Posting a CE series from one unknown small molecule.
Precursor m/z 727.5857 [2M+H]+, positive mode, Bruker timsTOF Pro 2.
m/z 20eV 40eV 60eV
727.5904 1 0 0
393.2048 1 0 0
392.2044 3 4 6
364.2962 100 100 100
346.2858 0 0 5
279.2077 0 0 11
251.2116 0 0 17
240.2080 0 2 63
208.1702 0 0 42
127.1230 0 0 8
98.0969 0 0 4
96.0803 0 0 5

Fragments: 364.2962 C21H38N3O2+, 279.2077 C16H27N2O2+, 251.2116 C15H27N2O+, 240.2080 C13H26N3O+, 208.1702 C13H22NO+
Formula: C21H37N3O2
Smiles: N1(C(=O)CC2CCCCC2)CC(C)C(CNCC(=O)NCC2CCC2)C1
